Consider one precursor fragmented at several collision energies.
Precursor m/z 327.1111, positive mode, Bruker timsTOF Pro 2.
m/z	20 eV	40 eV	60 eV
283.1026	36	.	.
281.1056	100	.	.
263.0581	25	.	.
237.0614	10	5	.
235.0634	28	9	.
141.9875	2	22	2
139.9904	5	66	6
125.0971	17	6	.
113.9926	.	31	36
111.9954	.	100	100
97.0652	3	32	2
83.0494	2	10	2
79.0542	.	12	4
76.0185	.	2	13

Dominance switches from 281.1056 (C14H18ClN2O2+) to 111.9954 (C5H3ClN+) across the collision energy range.
- What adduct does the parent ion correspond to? [M+H]+
- Neutral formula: C15H19ClN2O4
- 2D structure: CCOC1CC(NC(=O)c2ccc(Cl)cn2)(C(=O)O)C1(C)C
